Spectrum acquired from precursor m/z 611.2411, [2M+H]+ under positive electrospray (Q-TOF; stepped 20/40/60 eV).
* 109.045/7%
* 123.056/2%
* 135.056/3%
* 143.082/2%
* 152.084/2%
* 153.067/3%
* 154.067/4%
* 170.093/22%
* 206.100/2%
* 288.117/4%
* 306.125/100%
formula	C15H16FN3O3
rdbe	9
smiles	O=C(Cc1ccccc1F)NC1COCC1Oc1cn[nH]c1
